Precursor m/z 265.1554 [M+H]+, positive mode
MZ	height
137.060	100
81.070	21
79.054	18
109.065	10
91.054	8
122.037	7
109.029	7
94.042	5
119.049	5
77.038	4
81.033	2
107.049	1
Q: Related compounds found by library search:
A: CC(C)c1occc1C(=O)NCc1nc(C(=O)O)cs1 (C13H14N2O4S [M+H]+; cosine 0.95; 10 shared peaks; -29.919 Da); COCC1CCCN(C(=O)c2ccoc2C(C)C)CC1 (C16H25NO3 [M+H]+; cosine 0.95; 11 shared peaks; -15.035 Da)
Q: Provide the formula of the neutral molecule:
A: C14H20N2O3
Q: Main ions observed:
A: 137.060 C8H9O2+; 122.037 C7H6O2+; 119.049 C8H7O+; 109.065 C7H9O+; 94.042 C6H6O+; 91.054 C7H7+; 81.070 C6H9+; 79.054 C6H7+
Q: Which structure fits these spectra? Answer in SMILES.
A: CC(=O)NC1CCN(C(=O)c2ccoc2C(C)C)C1
Q: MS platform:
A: Bruker timsTOF Pro 2
Q: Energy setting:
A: 40 eV
Q: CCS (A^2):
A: 157.9
